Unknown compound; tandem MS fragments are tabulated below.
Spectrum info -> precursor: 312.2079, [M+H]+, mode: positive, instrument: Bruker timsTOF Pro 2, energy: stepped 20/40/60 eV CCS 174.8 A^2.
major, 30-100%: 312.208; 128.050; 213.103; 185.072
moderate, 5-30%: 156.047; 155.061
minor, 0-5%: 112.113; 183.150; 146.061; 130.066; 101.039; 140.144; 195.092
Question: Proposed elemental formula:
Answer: C19H25N3O
Question: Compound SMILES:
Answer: CC1CCN(CCCNC(=O)c2nccc3ccccc23)CC1
